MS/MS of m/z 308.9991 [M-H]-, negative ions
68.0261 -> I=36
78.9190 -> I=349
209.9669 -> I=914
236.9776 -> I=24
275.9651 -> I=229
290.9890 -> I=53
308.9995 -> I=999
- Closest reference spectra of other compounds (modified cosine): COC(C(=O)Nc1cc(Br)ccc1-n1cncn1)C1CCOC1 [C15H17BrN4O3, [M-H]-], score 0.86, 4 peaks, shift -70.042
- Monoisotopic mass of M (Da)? 310.0065
- Formula: C11H11BrN4O2
- What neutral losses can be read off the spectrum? H2O (water) to 290.9890
- Motif-indicating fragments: 78.9190 = bromide
- Deduced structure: COCC(=O)Nc1cc(Br)ccc1-n1cncn1
- Best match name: N-[5-bromo-2-(1H-1,2,4-triazol-1-yl)phenyl]-2-methoxyacetamide
- Instrument: Bruker timsTOF Pro 2
- Collision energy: 20/40/60 eV combined
- Collision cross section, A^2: 157.3
